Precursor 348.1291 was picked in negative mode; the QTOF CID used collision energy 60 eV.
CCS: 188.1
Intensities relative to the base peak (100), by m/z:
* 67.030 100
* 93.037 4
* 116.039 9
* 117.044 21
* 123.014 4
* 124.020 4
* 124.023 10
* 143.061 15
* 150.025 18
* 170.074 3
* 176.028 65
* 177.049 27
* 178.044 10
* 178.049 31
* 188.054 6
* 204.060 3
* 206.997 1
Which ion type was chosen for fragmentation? [M-H]-
Which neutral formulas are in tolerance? C19H19N5S (+0.7 ppm), C12H25F2NO6S (-2.0 ppm), C12H24N5O3PS (+7.5 ppm); 63 CHNOPSFCl formulas within 10 ppm
Which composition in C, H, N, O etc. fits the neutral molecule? C19H19N5S
Note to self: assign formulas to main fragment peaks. 177.049 C9H9N2S-, 176.028 C8H6N3S-, 150.025 C7H6N2S-, 143.061 C9H7N2-, 67.030 C3H3N2-
Degrees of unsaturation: 13
Annotated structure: Cc1sc2ncnc(NC(C)c3cccc(-n4cccn4)c3)c2c1C
